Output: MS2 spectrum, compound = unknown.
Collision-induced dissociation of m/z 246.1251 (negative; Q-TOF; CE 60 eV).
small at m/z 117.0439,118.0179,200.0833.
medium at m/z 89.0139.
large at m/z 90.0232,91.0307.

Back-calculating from [M-H]-, 246.1251 + 1.0073 yields a neutral mass of 247.1324 Da.
Got 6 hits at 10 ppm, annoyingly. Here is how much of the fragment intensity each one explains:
C13H17N3O2 +1.2 ppm, 100%
C11H22NO3P -5.5 ppm, 95%
C12H22ClNO2 -6.2 ppm, 94%
The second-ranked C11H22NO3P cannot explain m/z 89.0139, whereas C13H17N3O2 assigns it as C5HN2-.
Formula C13H17N3O2 matches the most product ion signal (+1.2 ppm, 7 rings plus double bonds).
Taking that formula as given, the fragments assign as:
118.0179 C6H2N2O-, loss of C7H14NO
91.0307 C5H3N2-, loss of C8H13NO2
90.0232 C5H2N2-, loss of C8H14NO2
89.0139 C5HN2-, loss of C8H15NO2
Pieces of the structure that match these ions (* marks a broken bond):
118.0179 *C(=O)c1cc(C#N)c[nH]1
91.0307 *c1cc(C#N)c[nH]1
90.0232 *c1cc(C#N)c[nH]1
89.0139 *c1cc(C#N)c[nH]1
Match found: C13H17N3O2 / N#Cc1c[nH]c(C(=O)N2CCCCC2CCO)c1
